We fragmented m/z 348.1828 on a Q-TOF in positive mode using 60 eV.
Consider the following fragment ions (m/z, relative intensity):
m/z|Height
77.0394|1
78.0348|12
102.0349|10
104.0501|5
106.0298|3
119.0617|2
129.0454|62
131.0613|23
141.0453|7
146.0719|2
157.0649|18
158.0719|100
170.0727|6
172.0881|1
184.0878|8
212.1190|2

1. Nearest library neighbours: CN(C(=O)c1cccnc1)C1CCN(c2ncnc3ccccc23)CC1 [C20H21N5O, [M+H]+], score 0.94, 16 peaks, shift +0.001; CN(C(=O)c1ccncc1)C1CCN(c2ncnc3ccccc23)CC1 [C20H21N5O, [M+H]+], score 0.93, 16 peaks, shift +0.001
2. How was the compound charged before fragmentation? [M+H]+
3. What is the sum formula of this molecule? C20H21N5O
4. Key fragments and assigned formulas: 158.0719 C9H8N3+, 131.0613 C8H7N2+, 129.0454 C8H5N2+
5. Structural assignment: CN(C(=O)c1ccccn1)C1CCN(c2ncnc3ccccc23)CC1
6. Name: N-methyl-N-[1-(quinazolin-4-yl)piperidin-4-yl]pyridine-2-carboxamide
